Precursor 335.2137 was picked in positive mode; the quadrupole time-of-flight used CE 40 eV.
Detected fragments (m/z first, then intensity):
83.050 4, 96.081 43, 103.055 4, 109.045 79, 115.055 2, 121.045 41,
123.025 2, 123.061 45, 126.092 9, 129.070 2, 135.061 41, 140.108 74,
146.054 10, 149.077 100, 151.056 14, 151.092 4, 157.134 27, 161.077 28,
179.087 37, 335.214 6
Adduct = [M+H]+
Formula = C19H27FN2O2
Smiles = CN1CCC(CC(=O)NC2(c3ccc(F)cc3)CCOCC2)CC1
